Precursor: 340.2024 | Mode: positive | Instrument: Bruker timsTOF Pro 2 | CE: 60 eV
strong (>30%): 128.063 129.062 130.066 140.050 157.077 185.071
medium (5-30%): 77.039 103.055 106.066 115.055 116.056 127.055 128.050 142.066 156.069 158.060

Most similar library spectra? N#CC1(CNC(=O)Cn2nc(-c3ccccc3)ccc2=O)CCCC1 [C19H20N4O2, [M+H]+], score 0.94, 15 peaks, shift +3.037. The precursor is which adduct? [M+H]+. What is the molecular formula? C20H25N3O2. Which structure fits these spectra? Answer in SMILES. C(=O)(Cn1nc(-c2ccccc2)ccc1=O)N(CC1CC1C)C(C)C.
